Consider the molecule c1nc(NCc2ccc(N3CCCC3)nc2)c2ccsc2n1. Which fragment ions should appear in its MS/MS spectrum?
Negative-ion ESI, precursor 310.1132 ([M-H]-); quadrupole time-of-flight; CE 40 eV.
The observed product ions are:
(310.114 999) / (135.002 902) / (121.995 828) / (147.998 670) / (147.093 387) / (293.086 292) / (107.991 280) / (162.014 230) / (89.015 190) / (281.087 138) / (283.102 99) / (81.975 73) / (282.082 35) / (125.007 32)
CCS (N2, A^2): 182.0
